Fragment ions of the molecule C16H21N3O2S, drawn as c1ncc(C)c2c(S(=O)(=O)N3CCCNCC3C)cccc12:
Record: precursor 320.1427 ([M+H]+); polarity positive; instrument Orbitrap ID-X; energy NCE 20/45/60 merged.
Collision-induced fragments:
strong (>30%): 58.0650 99.0915 143.0730 320.1437
medium (5-30%): 56.0493 70.0649 72.0806 98.0963 112.0994 113.1072 142.0653 144.0808 146.0601 160.0759 208.0432 249.0699
